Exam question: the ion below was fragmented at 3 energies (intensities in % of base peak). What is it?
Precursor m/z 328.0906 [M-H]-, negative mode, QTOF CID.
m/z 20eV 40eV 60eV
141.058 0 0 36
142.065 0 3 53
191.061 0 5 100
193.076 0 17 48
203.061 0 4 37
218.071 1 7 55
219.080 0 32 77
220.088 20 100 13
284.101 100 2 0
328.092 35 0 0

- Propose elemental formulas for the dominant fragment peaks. 284.101 C16H12F2N3-; 220.088 C14H10N3-; 218.071 C14H8N3-; 203.061 C14H7N2-
- Give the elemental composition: C17H13F2N3O2
- Compound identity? 2-{2-[1-(2,2-difluoroethyl)-1H-pyrazol-4-yl]ethenyl}quinoline-6-carboxylic acid
- Proposed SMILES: O=C(O)c1ccc2nc(C=Cc3cnn(CC(F)F)c3)ccc2c1
